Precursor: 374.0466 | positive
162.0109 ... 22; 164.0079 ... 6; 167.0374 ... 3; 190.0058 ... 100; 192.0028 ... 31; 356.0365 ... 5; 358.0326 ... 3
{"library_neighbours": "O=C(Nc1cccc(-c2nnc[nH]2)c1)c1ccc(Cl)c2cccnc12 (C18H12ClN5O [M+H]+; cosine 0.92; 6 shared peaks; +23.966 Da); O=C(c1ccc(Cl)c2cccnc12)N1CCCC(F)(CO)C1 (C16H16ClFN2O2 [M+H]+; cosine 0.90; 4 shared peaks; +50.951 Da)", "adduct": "[M+H]+", "neutral_mass": "373.0385", "formula": "C18H13Cl2N3O2", "neutral_losses": "H2O (water) to 356.0365", "groups": "amide, benzene ring, pyridine, aryl chloride", "smiles": "CNC(=O)c1cc(NC(=O)c2cc(Cl)cc3cccnc23)ccc1Cl", "instrument": "Bruker timsTOF Pro 2", "collision_energy": "40 eV", "ccs": "190.4"}
